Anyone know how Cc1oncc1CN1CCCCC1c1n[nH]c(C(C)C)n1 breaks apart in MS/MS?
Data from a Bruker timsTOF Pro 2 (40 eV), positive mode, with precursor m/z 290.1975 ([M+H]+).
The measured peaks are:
195.161: 3 (C10H19N4+) / 193.145: 8 (C10H17N4+) / 179.118: 14 (C10H15N2O+) / 178.134: 10 (C10H16N3+) / 165.114: 5 (C8H13N4+) / 138.103: 2 (C7H12N3+) / 112.087: 95 (C5H10N3+) / 97.064: 6 / 96.045: 31 (C5H6NO+) / 84.081: 100 (C5H10N+)
Ion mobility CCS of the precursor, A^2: 171.5
